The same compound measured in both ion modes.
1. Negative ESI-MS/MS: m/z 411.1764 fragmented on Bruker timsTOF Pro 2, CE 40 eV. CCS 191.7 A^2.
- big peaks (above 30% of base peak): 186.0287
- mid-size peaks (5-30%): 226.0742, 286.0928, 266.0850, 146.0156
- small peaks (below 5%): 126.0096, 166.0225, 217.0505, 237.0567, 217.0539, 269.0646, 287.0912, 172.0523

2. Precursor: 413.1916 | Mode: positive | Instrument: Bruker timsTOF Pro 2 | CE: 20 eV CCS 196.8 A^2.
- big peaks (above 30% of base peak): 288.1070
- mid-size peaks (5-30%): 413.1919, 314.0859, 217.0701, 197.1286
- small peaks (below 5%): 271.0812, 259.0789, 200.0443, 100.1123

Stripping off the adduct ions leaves 412.1837 from 411.1764 as [M-H]-, 412.1843 from 413.1916 as [M+H]+.
Which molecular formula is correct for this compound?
C18H23F3N6O2
Write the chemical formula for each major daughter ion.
from the [M+H]+ precursor, 314.0859 C12H11F3N5O2+, 288.1070 C11H13F3N5O+, 271.0812 C11H10F3N4O+, 217.0701 C8H8F3N4+, 197.1286 C10H17N2O2+
Connectivity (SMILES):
c1c(C(F)(F)F)ccc2nnc(CNC(=O)CCNC(=O)NC3CCCCC3)n12
